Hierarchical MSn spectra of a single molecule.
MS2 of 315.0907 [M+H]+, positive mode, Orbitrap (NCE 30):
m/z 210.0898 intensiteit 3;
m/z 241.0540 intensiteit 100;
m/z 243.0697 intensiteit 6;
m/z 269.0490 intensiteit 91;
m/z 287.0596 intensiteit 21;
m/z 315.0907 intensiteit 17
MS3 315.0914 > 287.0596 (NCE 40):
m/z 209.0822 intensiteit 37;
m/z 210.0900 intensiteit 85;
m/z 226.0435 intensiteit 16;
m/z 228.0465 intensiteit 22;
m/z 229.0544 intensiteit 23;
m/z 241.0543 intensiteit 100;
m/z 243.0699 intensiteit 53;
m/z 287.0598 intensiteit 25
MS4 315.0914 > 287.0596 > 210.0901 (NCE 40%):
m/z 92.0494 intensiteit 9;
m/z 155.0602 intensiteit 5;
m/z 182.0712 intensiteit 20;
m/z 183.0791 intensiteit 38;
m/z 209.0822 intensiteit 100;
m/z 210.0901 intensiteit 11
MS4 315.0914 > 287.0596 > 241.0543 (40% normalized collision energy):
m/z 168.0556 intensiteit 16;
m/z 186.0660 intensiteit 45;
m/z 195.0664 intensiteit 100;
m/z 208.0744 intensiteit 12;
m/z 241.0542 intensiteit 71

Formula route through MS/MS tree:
C15H15N4O2S+ -(C2H4)-> C13H11N4O2S+ -(CH2O2)-> C12H9N4S+
formula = C15H14N4O2S
smiles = CCOC(=O)CSc1ncnc2c1cnn2-c1ccccc1
